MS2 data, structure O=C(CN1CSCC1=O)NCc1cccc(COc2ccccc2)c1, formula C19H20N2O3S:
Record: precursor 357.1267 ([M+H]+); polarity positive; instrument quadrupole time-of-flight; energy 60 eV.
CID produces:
88.0222 (355, C3H6NS+), 104.0621 (404, C8H8+), 105.0705 (999, C8H9+), 134.0191 (341), 149.0424 (405), 178.0783 (400, C14H10+), 181.0661 (750, C13H9O+)
Collision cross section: 179.7
